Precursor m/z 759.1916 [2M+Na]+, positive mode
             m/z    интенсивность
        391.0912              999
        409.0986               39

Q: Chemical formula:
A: C14H19F3N2O4S
Q: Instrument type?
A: Bruker timsTOF Pro 2
Q: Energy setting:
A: 40 eV
Q: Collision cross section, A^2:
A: 282.1
